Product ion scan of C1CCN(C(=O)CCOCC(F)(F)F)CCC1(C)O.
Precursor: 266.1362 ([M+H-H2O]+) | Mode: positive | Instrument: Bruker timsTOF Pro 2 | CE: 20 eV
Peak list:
mz[95.087]=38 "C7H11+",mz[112.112]=64 "C7H14N+",mz[155.030]=5,mz[166.123]=8 "C10H16NO+",mz[172.052]=5,mz[184.058]=13 "C6H9F3NO2+",mz[266.135]=100 "C12H19F3NO2+"
Ion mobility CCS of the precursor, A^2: 154.4
